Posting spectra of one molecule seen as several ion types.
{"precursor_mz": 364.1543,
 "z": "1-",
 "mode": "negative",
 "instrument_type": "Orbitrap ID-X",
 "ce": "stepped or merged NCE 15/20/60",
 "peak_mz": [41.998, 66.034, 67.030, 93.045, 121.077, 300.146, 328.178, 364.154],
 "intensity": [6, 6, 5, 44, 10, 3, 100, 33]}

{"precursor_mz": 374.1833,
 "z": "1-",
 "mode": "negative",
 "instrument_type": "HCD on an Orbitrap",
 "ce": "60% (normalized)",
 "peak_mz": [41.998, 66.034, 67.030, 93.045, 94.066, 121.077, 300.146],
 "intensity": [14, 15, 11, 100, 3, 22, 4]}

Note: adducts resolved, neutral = 329.1849 from 364.1543 as [M+Cl]-; 329.1851 from 374.1833 as [M+HCOO]-.
FORMULA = C17H23N5O2
FRAGMENTS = from the [M+HCOO]- precursor, 121.077 C7H9N2-, 93.045 C5H5N2-, 67.030 C3H3N2-, 66.034 C4H4N-, 41.998 CNO-
SMILES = O=C(NC1CC(Cn2cccn2)CC1O)c1[nH]ncc1C1CCC1
